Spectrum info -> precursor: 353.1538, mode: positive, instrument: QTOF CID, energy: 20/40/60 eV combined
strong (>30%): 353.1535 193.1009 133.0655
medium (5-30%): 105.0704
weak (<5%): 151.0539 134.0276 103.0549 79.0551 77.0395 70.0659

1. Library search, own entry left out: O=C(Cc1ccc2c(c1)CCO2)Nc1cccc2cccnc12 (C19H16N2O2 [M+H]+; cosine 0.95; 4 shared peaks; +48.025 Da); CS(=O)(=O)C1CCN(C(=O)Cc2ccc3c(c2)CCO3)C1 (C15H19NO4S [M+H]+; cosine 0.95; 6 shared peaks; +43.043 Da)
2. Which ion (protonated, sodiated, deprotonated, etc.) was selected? [M+H]+
3. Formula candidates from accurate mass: C16H22FN4O2P (+0.2 ppm), C17H22ClFN4O (-0.3 ppm), C17H24N2O4S (+2.4 ppm); 70 CHNOPSFCl formulas within 10 ppm
4. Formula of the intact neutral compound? C17H24N2O4S
5. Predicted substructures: amide; sulfonamide; benzene ring; pyrrolidine
6. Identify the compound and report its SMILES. CC(C)NS(=O)(=O)C1CCN(C(=O)Cc2ccc3c(c2)CCO3)C1
